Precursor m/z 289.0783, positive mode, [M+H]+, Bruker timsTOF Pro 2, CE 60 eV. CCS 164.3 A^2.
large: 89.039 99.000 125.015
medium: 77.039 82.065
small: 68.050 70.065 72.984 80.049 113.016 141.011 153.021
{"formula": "C12H17ClN2O2S", "smiles": "Cc1ccc(S(=O)(=O)N2CCC(CN)C2)c(Cl)c1", "name": "1-[1-(2-chloro-4-methylbenzenesulfonyl)pyrrolidin-3-yl]methanamine"}
